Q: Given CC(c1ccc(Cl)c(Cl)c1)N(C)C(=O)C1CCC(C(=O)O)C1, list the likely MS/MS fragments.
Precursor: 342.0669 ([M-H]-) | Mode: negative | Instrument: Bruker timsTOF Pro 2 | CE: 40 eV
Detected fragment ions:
- >30%: 95.0503 139.0396 144.9610 166.0421 291.0682
- 5-30%: 172.9912 227.9978 342.0672
CCS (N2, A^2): 180.3
